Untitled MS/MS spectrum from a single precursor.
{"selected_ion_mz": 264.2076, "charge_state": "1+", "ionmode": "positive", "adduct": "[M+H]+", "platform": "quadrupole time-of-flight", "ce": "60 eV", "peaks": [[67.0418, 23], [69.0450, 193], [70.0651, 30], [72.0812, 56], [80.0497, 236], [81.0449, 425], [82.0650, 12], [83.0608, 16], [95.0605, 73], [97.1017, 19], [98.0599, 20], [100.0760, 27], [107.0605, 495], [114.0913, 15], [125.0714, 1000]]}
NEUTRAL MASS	263.1998
PRECURSOR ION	C15H26N3O+
FRAGMENTS	125.0714 C6H9N2O+, 107.0605 C6H7N2+, 95.0605 C5H7N2+, 81.0449 C4H5N2+, 80.0497 C5H6N+, 72.0812 C4H10N+, 69.0450 C3H5N2+
DIAGNOSTIC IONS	100.0760 = methylene-morpholinium
FORMULA	C15H25N3O
RDBE	5
GROUPS	tertiary amine; morpholine; pyrazole
SMILES	c1cnn(CC2CN(CC3CCCCC3)CCO2)c1
